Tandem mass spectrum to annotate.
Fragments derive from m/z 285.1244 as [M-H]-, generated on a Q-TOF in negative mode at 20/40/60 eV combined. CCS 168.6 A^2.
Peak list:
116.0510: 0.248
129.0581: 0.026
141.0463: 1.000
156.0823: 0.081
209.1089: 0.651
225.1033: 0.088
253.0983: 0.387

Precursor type [M-H]-; M(neutral) = 285.1244 + 1.0073 = 286.1317 Da.
Mass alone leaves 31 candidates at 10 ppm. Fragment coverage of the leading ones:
C16H18N2O3 -0.2 ppm, 99%
C7H20FN6O3P -0.6 ppm, 99%
C14H15FN6 -8.9 ppm, 83%
Rather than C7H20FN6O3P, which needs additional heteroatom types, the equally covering C16H18N2O3 is selected (-0.2 ppm, RDBE 9).
Explained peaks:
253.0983 C15H13N2O2-, loss of methanol (CH4O)
225.1033 C14H13N2O-, loss of C2H4O2
209.1089 C14H13N2-, loss of C2H4O3
141.0463 C9H5N2-, loss of C7H12O3
116.0510 C8H6N-, loss of C8H11NO3
Q: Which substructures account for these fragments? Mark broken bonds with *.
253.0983 *C(=O)C1(NC(=O)c2cccc3cc[nH]c23)CCCC1
225.1033 *C1(NC(=O)c2cccc3cc[nH]c23)CCCC1
116.0510 *c1cccc2cc[nH]c12
These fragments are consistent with methyl 1-(1H-indole-7-amido)cyclopentane-1-carboxylate, C16H18N2O3 (c12cccc(C(=O)NC3(C(=O)OC)CCCC3)c1[nH]cc2).
